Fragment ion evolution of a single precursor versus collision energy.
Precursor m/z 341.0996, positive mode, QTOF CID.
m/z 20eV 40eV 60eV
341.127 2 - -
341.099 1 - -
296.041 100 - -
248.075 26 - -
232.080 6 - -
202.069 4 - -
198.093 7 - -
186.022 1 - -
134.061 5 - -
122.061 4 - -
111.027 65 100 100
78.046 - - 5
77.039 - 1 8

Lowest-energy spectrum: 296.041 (C13H14NO3S2+) on top. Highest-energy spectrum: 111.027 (C6H7S+) on top.
Q: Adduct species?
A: [M+H]+
Q: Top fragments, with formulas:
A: 296.041 C13H14NO3S2+; 111.027 C6H7S+
Q: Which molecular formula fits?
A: C15H20N2O3S2
Q: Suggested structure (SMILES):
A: COc1cc(NCc2ccc(C)s2)ccc1S(=O)(=O)N(C)C
